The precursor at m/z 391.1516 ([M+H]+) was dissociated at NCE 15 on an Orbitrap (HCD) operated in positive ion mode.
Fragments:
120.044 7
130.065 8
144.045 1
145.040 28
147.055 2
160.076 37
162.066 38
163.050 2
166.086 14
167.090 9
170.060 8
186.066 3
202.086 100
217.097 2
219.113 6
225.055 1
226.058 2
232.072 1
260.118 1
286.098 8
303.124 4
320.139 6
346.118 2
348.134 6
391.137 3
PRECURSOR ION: C20H19N6O3+
FRAGMENTS: 219.113 C12H15N2O2+, 202.086 C12H12NO2+, 170.060 C11H8NO+, 166.086 C9H12NO2+, 160.076 C10H10NO+, 130.065 C9H8N+, 120.044 C7H6NO+
FORMULA: C20H18N6O3
SMILES: COC(=O)C(Cc1c[nH]c2ccccc12)NC(=O)c1ccccc1-n1cnnn1
